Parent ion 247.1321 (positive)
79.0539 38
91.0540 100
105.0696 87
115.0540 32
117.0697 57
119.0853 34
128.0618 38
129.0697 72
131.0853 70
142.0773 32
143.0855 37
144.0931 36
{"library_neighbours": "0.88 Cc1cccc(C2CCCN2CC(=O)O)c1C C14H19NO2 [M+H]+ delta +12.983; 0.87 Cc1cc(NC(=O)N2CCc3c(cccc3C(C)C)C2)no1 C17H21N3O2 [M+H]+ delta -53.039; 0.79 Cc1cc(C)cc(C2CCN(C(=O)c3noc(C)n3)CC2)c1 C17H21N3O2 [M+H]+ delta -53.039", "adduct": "[M+H-2H2O]+", "neutral_mass": "282.1467", "formula": "C15H22O5", "fragments": "129.0697 C10H9+, 105.0696 C8H9+, 91.0540 C7H7+", "class": "Lipids and lipid-like molecules > Prenol lipids > Terpene lactones", "groups": "carboxylic acid; lactone; alcohol", "smiles": "C(=O)(O)CCC1C(C)CCC2C(=C)C(=O)OC2C1(C)O", "instrument": "Orbitrap ID-X", "collision_energy": "NCE 60"}
